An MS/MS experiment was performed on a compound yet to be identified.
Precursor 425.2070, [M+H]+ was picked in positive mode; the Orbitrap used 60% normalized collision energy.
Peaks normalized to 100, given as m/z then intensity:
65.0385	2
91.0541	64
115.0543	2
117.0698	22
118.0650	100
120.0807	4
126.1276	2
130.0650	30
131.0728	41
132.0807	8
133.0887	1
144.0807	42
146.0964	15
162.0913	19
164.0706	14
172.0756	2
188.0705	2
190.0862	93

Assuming [M+H]+, what neutral mass results? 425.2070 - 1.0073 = 424.1997 Da.
There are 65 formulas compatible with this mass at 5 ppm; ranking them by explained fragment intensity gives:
C24H28N2O5 -0.2 ppm, 100%
C19H29ClN6O3 +1.8 ppm, 100%
C17H28N8O3S -1.8 ppm, 100%
C18H29N6O4P +2.2 ppm, 100%
Candidate C24H28N2O5 preferred (-0.2 ppm, RDBE 12); candidates such as C19H29ClN6O3 achieve the same coverage only with more heteroatom kinds.
MS2 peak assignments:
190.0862 C11H12NO2+, loss of C13H17NO3
144.0807 C10H10N+, loss of C14H19NO5
131.0728 C9H9N+, loss of C15H20NO5
118.0650 C8H8N+, loss of C16H21NO5
91.0541 C7H7+, loss of C17H22N2O5; benzyl/tropylium
Fragment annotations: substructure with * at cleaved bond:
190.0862 *COC(=O)C(CCc1ccccc1)N*
131.0728 *NC(*)CCc1ccccc1
91.0541 *Cc1ccccc1
The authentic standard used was benazepril, C24H28N2O5, SMILES CCOC(=O)C(CCc1ccccc1)NC1CCc2ccccc2N(CC(=O)O)C1=O.
